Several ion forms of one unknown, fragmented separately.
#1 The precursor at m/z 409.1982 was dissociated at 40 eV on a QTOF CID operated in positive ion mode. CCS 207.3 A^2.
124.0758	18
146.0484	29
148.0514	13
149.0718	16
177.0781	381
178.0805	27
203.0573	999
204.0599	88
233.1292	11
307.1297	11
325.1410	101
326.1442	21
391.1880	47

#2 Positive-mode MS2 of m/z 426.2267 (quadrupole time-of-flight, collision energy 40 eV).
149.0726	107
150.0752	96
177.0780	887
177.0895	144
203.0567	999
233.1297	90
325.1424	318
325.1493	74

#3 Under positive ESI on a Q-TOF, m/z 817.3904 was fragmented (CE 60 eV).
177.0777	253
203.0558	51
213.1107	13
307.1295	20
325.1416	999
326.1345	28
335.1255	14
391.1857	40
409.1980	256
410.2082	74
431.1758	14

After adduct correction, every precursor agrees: 408.1909 from 409.1982 as [M+H]+, 408.1929 from 426.2267 as [M+NH4]+, 408.1916 from 817.3904 as [2M+H]+.
1. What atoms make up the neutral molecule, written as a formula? C21H24N6O3
2. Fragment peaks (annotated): from the [2M+H]+ precursor, 409.1980 C21H25N6O3+; 325.1416 C16H17N6O2+; 203.0558 C9H7N4O2+; 177.0777 C8H9N4O+
3. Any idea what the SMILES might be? Cc1ccc(NC(=O)C(C)(C)C)cc1NC(=O)c1cnn(-c2ccc(=O)[nH]n2)c1C
